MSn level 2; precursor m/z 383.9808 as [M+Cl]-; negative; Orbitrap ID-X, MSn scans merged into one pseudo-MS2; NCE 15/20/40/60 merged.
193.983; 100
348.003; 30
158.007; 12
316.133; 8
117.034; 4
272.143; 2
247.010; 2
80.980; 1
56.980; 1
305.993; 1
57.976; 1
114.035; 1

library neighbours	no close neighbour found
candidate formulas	C15H12ClN3OS2 (+1.1 ppm), C13H13Cl2NO6 (-1.7 ppm), C14H14Cl2FNO2S (+2.2 ppm); 56 CHNOPSFCl formulas within 5 ppm
formula	C15H12ClN3OS2
groups	amide, thioether, benzene ring, pyridine, thiazole, aryl chloride
smiles	CC(=O)Nc1nc(CSc2ccnc3cc(Cl)ccc23)cs1
